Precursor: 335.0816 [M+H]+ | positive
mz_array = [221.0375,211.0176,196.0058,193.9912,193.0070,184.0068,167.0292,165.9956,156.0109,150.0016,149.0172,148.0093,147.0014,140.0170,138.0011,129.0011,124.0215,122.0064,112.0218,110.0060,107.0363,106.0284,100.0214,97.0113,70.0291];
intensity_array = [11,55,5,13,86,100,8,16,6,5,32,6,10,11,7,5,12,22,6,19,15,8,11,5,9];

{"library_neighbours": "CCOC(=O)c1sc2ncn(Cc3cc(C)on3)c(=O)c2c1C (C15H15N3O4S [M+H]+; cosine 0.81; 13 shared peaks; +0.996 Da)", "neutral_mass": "334.0736", "formula": "C14H14N4O4S", "name": "ethyl 5-methyl-3-[(5-methyl-1,3,4-oxadiazol-2-yl)methyl]-4-oxo-3H,4H-thieno[2,3-d]pyrimidine-6-carboxylate", "smiles": "CCOC(=O)c1sc2ncn(Cc3nnc(C)o3)c(=O)c2c1C", "instrument": "Bruker timsTOF Pro 2", "collision_energy": "60 eV", "ccs": "179.9"}
